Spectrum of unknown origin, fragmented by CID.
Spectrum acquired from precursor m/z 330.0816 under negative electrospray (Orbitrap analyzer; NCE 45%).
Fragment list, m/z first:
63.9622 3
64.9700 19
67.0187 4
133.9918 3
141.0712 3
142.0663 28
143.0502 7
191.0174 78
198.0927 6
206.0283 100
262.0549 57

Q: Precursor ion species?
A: [M-H]-
Q: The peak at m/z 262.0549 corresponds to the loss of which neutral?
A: C4H4O
Q: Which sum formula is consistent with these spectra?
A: C17H17NO4S
Q: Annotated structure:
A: CC(O)(CNS(=O)(=O)c1cccc2ccccc12)c1ccco1
